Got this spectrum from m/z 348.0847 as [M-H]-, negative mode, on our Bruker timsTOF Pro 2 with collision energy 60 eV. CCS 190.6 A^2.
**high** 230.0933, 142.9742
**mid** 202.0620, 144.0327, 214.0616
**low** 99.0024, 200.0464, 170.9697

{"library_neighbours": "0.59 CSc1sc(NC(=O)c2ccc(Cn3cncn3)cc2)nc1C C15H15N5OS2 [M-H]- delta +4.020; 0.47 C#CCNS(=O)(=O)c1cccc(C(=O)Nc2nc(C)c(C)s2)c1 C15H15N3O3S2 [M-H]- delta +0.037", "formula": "C16H19N3O2S2", "fragments": "142.9742 C4H3N2S2-", "smiles": "c1(SC)sc(NC(=O)c2cccc(C(=O)N(C)CC)c2)nc1C"}
